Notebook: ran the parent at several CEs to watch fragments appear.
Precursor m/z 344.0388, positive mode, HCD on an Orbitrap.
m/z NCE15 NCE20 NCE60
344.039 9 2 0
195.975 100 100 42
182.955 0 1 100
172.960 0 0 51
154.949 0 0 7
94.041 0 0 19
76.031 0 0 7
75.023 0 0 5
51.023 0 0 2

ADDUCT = [M+H]+
FRAGMENTS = 195.975 C8H7BrN+
FORMULA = C16H14BrN3O
SMILES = Brc1ccc(C(C)=Nn2c(C)cc(C)c(C#N)c2=O)cc1
